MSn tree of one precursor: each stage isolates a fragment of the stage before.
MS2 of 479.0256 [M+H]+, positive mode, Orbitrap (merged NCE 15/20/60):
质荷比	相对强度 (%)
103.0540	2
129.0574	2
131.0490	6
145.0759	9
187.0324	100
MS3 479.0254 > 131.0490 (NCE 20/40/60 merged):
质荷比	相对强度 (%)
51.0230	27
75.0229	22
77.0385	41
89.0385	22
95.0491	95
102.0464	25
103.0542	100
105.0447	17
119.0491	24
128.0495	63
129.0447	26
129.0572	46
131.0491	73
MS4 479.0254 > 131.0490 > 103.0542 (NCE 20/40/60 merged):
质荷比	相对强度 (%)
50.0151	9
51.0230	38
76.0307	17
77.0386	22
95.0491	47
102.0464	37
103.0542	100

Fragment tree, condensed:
C21H18Cl3N4OS+ -(C12H11Cl3N4S)-> C9H7O+ -(CO)-> C8H7+
Which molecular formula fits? C21H17Cl3N4OS
What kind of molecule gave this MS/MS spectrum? Phenylpropanoids and polyketides > Cinnamic acids and derivatives > Cinnamic acid amides
Give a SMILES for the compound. O=C(C=Cc1ccccc1)NC(NC(=S)Nc1cccc2cccnc12)C(Cl)(Cl)Cl
What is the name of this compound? salubrinal
